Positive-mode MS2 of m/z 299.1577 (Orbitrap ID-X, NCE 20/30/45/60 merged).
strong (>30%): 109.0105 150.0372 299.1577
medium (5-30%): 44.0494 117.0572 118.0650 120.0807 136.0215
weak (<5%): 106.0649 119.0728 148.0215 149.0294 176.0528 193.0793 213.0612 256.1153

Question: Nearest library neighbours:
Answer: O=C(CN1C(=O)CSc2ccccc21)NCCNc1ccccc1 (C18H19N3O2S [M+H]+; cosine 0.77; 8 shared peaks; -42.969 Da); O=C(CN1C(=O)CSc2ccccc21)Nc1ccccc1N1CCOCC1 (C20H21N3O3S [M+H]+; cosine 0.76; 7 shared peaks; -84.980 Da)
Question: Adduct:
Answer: [M+H]+
Question: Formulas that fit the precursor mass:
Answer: C18H22N2S (+0.2 ppm), C17H24ClFO (+1.5 ppm), C15H23FN2OS (-3.7 ppm), C15H20F2N2O2 (+3.8 ppm); 12 CHNOPSFCl formulas within 5 ppm
Question: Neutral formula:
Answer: C18H22N2S
Question: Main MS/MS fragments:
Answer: 150.0372 C8H8NS+, 120.0807 C8H10N+, 117.0572 C8H7N+, 109.0105 C6H5S+, 44.0494 C2H6N+
Question: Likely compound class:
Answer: Piperazines
Question: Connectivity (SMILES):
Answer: Cc1ccc(Sc2ccccc2N2CCNCC2)c(C)c1
Question: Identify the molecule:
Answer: Vortioxetine
